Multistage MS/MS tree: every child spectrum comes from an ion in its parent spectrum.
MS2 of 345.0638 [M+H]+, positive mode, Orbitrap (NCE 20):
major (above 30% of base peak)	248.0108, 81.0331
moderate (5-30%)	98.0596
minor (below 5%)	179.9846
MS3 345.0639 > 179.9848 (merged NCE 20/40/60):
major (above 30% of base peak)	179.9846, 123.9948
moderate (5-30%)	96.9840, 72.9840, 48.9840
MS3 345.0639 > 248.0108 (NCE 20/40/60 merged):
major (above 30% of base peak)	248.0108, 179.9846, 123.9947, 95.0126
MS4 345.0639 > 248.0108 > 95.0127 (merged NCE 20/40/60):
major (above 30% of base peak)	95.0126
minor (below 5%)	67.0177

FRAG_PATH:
C17H14ClN2O4+ -(C9H11NO2)-> C8H3ClNO2+
C17H14ClN2O4+ -(C5H7NO)-> C12H7ClNO3+ -(C7H4ClNO)-> C5H3O2+
Formula: C17H13ClN2O4
Smiles: O=C(Nc1ccc(Cl)cc1C(=O)NCc1ccco1)c1ccco1
Name: N-(4-chloro-2-{[(2-furylmethyl)amino]carbonyl}phenyl)-2-furamide
